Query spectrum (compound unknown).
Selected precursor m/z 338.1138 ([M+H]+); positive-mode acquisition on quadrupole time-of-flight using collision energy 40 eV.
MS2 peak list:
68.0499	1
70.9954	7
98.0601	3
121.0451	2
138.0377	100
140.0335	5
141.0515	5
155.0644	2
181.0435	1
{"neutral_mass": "337.1060", "precursor_ion": "C16H18F2N3OS+", "fragments": "141.0515 C8H7F2+, 138.0377 C7H8NS+", "formula": "C16H17F2N3OS", "rdbe": "9", "groups": "urea; benzene ring; thiazole; aryl fluoride", "smiles": "O=C(NCCc1cc(F)ccc1F)NCc1csc(C2CC2)n1"}
